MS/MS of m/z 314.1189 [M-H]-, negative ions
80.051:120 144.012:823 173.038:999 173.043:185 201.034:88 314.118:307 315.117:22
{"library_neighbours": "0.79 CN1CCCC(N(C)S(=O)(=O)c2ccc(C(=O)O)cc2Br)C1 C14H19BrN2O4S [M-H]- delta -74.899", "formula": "C13H21N3O4S", "fragments": "173.038 C6H9N2O2S-, 144.012 C5H6NO2S-, 80.051 C5H6N-", "rdbe": "5", "smiles": "CNC(=O)c1cc(S(=O)(=O)N(C)C2(CO)CCC2)cn1C", "instrument": "Bruker timsTOF Pro 2", "collision_energy": "stepped 20/40/60 eV", "ccs": "170.3"}
